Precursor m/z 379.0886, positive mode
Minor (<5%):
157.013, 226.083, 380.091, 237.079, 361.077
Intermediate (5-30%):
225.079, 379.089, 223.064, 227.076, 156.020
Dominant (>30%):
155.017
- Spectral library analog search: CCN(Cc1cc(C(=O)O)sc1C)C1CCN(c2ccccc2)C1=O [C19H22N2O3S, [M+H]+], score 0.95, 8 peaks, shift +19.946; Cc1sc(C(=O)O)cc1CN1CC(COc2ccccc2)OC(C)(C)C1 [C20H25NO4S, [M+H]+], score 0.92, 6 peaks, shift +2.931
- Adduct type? [M+H]+
- Formula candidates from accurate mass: C15H20ClFN2O4S (-0.8 ppm), C12H23FO8S2 (-1.4 ppm), C18H19ClN2O3S (+2.2 ppm), C24H11FN2O2 (+2.3 ppm); 169 CHNOPSFCl formulas within 10 ppm
- Determine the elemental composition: C18H19ClN2O3S
- Functional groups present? carboxylic acid; lactam; tertiary amine; benzene ring; thiophene; aryl chloride
- Structure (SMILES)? C1(N(C)Cc2cc(C(=O)O)sc2C)CCN(c2ccccc2Cl)C1=O
- Give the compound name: 4-({[1-(2-chlorophenyl)-2-oxopyrrolidin-3-yl](methyl)amino}methyl)-5-methylthiophene-2-carboxylic acid
- MS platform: Bruker timsTOF Pro 2
- Which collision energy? 20 eV
- Collision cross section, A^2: 189.2
